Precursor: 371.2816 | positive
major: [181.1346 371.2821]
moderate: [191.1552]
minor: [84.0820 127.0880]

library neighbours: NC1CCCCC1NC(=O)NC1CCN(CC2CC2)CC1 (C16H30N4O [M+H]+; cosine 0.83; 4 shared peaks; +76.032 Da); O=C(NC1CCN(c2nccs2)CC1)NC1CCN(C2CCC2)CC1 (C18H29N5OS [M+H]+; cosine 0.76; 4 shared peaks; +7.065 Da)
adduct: [M+H]+
neutral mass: 370.2733
candidate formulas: C19H35FN4O2 (-0.2 ppm), C12H35FN10S (-2.1 ppm), C21H39ClN2O (-2.1 ppm), C22H34N4O (+2.9 ppm), C19H38N4OS (-6.2 ppm); 14 CHNOPSFCl formulas within 10 ppm
formula: C22H34N4O
fragments: 191.1552 C12H19N2+; 181.1346 C10H17N2O+
smiles: CN(c1ccccc1)C1CCN(C(=O)NC2CCN(CC3CC3)CC2)CC1
instrument: Bruker timsTOF Pro 2
collision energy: 20 eV
ccs: 203.5
